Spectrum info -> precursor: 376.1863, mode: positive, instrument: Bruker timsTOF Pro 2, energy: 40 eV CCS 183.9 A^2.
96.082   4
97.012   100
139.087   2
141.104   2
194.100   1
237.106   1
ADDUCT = [M+H]+
NEUTRAL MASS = 375.1781
FORMULA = C20H26FN3OS
PRECURSOR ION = C20H27FN3OS+
SMILES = O=C(NCCc1cccc(F)c1)NCC1CCN(Cc2cccs2)CC1
